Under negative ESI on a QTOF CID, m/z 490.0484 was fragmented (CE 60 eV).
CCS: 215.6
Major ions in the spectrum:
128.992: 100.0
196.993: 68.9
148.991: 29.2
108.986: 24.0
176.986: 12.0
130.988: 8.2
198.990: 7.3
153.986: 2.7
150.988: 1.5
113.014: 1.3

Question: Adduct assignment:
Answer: [M+HCOO]-
Question: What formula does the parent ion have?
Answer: C21H15Cl2FN5O4-
Question: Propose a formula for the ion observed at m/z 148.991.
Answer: C7H2ClN2-
Question: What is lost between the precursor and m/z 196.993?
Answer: C13H12ClN3O3
Question: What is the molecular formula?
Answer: C20H14Cl2FN5O2
Question: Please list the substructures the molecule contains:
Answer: amide, benzene ring, pyrazole, aryl fluoride, aryl chloride
Question: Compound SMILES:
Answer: Cc1nn(-c2ccc(Cl)cc2)cc1C(=O)NCc1noc(-c2ccc(Cl)cc2F)n1
